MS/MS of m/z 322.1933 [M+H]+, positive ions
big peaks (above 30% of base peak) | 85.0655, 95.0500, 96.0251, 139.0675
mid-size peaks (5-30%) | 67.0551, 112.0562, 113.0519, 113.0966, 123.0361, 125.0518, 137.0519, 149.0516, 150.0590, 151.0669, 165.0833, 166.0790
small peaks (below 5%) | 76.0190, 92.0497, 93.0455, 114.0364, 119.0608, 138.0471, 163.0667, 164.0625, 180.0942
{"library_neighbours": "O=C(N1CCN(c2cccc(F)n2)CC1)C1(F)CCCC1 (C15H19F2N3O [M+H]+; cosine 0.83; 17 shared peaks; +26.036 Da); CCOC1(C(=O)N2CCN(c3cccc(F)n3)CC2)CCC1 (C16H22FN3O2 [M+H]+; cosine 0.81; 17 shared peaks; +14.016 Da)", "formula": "C17H24FN3O2", "smiles": "c1cc(F)nc(N2CCN(C(=O)C3(OCC)CCCC3)CC2)c1", "name": "1-(1-ethoxycyclopentanecarbonyl)-4-(6-fluoropyridin-2-yl)piperazine", "instrument": "Bruker timsTOF Pro 2", "collision_energy": "60 eV", "ccs": "175.6"}
